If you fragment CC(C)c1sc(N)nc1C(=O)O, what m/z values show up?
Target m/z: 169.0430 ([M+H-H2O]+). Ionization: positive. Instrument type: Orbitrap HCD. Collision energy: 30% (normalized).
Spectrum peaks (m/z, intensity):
strong (>30%): 141.048 [C6H9N2S+]
medium (5-30%): 65.038 82.065 99.026 114.037 [C5H8NS+]
weak (<5%): 62.018 78.013 101.005
